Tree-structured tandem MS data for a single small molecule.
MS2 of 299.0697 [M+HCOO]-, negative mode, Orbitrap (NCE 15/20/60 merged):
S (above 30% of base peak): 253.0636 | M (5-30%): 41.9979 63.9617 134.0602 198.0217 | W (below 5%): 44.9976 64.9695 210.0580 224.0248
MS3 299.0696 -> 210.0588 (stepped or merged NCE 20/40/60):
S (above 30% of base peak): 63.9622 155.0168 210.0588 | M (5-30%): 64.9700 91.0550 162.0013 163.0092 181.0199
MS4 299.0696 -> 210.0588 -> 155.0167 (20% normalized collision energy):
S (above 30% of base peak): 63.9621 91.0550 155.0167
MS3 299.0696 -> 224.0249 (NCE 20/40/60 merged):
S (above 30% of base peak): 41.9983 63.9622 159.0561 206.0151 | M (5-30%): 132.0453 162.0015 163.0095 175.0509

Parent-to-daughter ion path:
C12H15N2O5S- -(C2H3NO3)-> C10H12NO2S- -(C3H5N)-> C7H7O2S-
C12H15N2O5S- -(C3H7O2)-> C9H8N2O3S-
{"formula": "C11H14N2O3S", "smiles": "Cc1ccc(S(=O)(=O)NC2CC2)cc1C(N)=O"}
